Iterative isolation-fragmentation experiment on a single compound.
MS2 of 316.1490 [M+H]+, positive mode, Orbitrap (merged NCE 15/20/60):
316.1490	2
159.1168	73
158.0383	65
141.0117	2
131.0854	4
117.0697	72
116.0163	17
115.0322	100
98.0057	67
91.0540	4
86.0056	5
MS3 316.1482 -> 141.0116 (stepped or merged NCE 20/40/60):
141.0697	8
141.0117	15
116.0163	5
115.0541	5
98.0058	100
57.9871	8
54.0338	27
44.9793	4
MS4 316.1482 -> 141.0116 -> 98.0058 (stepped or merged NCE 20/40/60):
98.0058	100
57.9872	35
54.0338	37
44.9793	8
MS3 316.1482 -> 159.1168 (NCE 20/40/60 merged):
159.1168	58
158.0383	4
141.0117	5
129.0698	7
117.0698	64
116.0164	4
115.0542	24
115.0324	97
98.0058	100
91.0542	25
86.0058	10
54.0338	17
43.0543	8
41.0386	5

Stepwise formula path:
C17H22N3OS+ -(C12H17N)-> C5H5N2OS+ -(CHNO)-> C4H4NS+
C17H22N3OS+ -(C5H7N3OS)-> C12H15+
What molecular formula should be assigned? C17H21N3OS
Inferred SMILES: CC1(C)CCC(NC(=O)NCc2nccs2)c2ccccc21
